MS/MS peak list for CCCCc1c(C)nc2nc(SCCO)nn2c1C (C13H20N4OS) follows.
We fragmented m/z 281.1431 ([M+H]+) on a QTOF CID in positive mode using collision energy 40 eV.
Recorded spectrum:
95.0865 | 0.083; 121.0768 | 0.064; 135.0865 | 0.083; 136.0874 | 0.968; 148.0878 | 0.091; 154.0447 | 0.074; 161.0827 | 0.696 C8H9N4+; 162.0906 | 0.450; 162.1035 | 0.184; 163.0745 | 0.070; 163.1236 | 0.165; 164.1308 | 0.132; 194.0627 | 0.182; 205.1452 | 1.000 C11H17N4+; 206.1312 | 0.937; 210.1067 | 0.309; 220.0787 | 0.739; 237.1177 | 0.902 C11H17N4S+; 263.1337 | 0.410 C13H19N4S+; 281.1440 | 0.076 C13H21N4OS+.
